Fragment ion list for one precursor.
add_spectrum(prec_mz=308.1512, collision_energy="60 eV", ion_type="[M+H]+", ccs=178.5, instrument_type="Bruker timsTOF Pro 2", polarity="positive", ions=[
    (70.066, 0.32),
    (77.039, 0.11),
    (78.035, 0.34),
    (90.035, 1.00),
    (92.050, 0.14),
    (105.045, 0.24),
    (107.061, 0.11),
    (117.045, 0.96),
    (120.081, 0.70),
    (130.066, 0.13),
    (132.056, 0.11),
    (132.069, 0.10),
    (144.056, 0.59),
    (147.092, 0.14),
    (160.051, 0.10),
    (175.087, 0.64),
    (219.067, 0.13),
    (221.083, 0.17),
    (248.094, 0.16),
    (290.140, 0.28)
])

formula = C17H17N5O
smiles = O=C(Nc1cccc2[nH]cnc12)c1ccc(N2CCCC2)nc1
name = N-(1H-1,3-benzodiazol-4-yl)-6-(pyrrolidin-1-yl)pyridine-3-carboxamide
